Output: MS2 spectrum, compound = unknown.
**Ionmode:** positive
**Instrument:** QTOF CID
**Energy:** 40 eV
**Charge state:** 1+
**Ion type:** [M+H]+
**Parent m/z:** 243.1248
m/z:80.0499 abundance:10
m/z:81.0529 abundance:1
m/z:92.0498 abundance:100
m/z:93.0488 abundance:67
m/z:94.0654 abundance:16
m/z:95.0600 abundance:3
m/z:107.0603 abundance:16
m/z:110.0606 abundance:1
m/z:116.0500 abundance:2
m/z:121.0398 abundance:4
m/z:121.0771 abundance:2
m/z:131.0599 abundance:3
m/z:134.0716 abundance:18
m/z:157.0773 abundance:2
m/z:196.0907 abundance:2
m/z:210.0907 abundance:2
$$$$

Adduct [M+H]+ -> M = 243.1248 - 1.0073 = 242.1175 Da
Tolerance 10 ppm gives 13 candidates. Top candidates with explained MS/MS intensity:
C10H15FN4O2 -1.6 ppm, 71%
C13H14N4O +3.1 ppm, 72%
C11H19N2O2P -3.7 ppm, 70%
Note: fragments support C13H14N4O best. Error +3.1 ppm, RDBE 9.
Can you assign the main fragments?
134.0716 C7H8N3+, loss of C6H7NO
107.0603 C6H7N2+, loss of C7H8N2O
94.0654 C6H8N+, loss of C7H7N3O
92.0498 C6H6N+, loss of C7H9N3O
80.0499 C5H6N+, loss of C8H9N3O
Which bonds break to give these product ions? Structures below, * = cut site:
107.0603 *N(*)Cc1cccnc1
94.0654 *Cc1cccnc1
92.0498 *Cc1cccnc1
80.0499 *c1cccnc1
Answer: N,5-dimethyl-N-[(pyridin-3-yl)methyl]pyrazine-2-carboxamide; C13H14N4O; Cc1cnc(C(=O)N(C)Cc2cccnc2)cn1
